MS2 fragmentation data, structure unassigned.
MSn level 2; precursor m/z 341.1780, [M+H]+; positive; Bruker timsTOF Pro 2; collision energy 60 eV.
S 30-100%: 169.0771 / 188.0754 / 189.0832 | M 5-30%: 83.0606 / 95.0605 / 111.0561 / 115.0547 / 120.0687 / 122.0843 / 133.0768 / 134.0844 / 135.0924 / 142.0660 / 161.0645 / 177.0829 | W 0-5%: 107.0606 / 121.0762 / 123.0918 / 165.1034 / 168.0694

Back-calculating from [M+H]+, 341.1780 - 1.0073 yields a neutral mass of 340.1707 Da.
Accurate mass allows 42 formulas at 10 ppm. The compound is C19H21FN4O (+2.3 ppm, 11 rings plus double bonds).
Here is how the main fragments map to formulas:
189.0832 C11H10FN2+, loss of C8H12N2O
188.0754 C11H9FN2+, loss of C8H13N2O
177.0829 C10H10FN2+, loss of C9H12N2O
161.0645 C10H8FN+, loss of C9H14N3O
134.0844 C8H10N2+, loss of C11H12FN2O
122.0843 C7H10N2+, loss of C12H12FN2O
111.0561 C5H7N2O+, loss of C14H15FN2
95.0605 C5H7N2+, loss of C14H15FN2O
83.0606 C4H7N2+, loss of C15H15FN2O
Fragment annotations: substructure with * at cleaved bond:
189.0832 *CNc1cc(C)nc2c(F)cccc12
188.0754 *CNc1cc(C)nc2c(F)cccc12
177.0829 *Nc1cc(C)nc2c(F)cccc12
161.0645 *c1cc(C)nc2c(F)cccc12
Identified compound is 8-fluoro-2-methyl-N-{[(2R,3S)-2-(1-methyl-1H-imidazol-2-yl)oxolan-3-yl]methyl}quinolin-4-amine; C19H21FN4O; Cc1cc(NCC2CCOC2c2nccn2C)c2cccc(F)c2n1
